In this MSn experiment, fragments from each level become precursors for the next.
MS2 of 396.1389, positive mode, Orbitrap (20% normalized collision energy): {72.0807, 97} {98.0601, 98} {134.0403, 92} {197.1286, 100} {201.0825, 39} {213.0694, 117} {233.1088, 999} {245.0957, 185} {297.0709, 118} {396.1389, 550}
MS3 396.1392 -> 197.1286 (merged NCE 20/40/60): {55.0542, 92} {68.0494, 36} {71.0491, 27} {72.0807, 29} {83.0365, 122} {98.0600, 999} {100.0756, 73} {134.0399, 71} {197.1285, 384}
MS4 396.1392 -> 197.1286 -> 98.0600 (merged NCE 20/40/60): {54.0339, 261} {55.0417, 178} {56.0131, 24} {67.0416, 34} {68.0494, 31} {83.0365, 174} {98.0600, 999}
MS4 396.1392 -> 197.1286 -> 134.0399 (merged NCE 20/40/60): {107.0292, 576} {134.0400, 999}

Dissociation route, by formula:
C18H23FN3O4S+ -(C8H6FNO2S)-> C10H17N2O2+ -(C5H9NO)-> C5H8NO+
1. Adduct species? [M+H]+
2. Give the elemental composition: C18H22FN3O4S
3. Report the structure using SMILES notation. c1cc(C#N)cc(CS(=O)(=O)N2CC(OC)CC2C(=O)N2CCCC2)c1F
